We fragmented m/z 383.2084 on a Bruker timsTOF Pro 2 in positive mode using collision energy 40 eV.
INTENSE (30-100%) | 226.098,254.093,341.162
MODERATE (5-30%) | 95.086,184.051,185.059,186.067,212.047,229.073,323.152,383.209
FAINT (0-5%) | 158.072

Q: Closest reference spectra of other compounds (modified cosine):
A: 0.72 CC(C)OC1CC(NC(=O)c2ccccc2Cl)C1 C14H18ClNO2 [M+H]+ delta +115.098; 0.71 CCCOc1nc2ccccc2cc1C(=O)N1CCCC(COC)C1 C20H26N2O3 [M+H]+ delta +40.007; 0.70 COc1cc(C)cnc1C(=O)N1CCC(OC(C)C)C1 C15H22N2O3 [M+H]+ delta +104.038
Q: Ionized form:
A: [M+H]+
Q: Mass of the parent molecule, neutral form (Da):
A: 382.2005
Q: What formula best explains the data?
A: C21H26N4O3
Q: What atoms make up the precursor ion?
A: C21H27N4O3+
Q: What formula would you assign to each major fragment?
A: 341.162 C18H21N4O3+; 254.093 C14H12N3O2+; 226.098 C13H12N3O+; 212.047 C11H6N3O2+; 186.067 C10H8N3O+
Q: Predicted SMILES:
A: CCC1(CO)CCCN1C(=O)c1cc(-c2ccco2)nc2c1cnn2C(C)C
Q: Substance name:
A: {2-ethyl-1-[6-(furan-2-yl)-1-(propan-2-yl)-1H-pyrazolo[3,4-b]pyridine-4-carbonyl]pyrrolidin-2-yl}methanol
